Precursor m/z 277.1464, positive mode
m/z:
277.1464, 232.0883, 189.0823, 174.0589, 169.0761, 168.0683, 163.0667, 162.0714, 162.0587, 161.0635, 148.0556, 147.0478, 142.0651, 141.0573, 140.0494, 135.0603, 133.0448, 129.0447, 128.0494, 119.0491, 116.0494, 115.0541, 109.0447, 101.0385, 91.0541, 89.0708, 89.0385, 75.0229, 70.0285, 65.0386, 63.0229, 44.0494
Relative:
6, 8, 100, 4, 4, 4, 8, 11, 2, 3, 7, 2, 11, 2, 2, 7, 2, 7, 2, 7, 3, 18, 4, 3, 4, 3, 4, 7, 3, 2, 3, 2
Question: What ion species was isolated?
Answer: [M+H]+
Question: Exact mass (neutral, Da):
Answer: 276.1386
Question: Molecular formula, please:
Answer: C14H17FN4O
Question: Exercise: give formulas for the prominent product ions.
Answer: 232.0883 C12H11FN3O+, 189.0823 C11H10FN2+, 169.0761 C11H9N2+, 168.0683 C11H8N2+, 163.0667 C9H8FN2+, 148.0556 C9H7FN+, 91.0541 C7H7+, 75.0229 C6H3+
Question: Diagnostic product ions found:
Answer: 109.0447 = fluorobenzyl; 91.0541 = benzyl/tropylium
Question: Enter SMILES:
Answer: CCNC(=O)NC(C)c1ccc(-n2cccn2)c(F)c1
Question: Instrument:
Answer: Orbitrap ID-X, MSn scans merged into one pseudo-MS2
Question: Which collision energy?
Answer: merged NCE 15/20/40/60
